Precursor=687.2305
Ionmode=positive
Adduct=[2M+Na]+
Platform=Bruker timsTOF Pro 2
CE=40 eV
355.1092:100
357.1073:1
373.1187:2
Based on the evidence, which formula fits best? C17H20N2O3S.
